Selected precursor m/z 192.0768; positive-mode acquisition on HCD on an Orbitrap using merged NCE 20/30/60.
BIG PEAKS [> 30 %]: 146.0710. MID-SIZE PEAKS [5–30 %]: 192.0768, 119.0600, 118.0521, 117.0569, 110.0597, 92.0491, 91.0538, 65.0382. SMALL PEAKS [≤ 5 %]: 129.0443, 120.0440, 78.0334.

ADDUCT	[M+H]+
NEUTRAL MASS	191.0695
PRECURSOR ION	C9H10N3O2+
FRAGMENTS	146.0710 C8H8N3+
NEUTRAL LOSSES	CH2O2 (formic acid (or H2O + CO)) to 146.0710
FORMULA	C9H9N3O2
RDBE	7
GROUPS	carboxylic acid, pyridine, pyrazole
SMILES	Cc1nn(CC(=O)O)c2ncccc12
